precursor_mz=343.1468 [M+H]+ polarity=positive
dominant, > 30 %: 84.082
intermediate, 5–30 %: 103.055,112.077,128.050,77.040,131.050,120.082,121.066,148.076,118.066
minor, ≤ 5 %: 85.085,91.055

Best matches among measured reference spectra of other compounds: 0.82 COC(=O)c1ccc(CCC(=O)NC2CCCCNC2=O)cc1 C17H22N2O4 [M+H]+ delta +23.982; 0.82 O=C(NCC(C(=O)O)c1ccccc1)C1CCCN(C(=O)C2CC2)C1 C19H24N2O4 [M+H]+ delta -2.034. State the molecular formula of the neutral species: C16H20F2N2O4. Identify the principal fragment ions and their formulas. 148.076 C9H10NO+, 131.050 C9H7O+, 112.077 C6H10NO+, 91.055 C7H7+, 84.082 C5H10N+. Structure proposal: O=C(O)C1CCCN(C(=O)NCCc2ccccc2OC(F)F)C1. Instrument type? Bruker timsTOF Pro 2. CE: 60 eV. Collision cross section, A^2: 171.2.
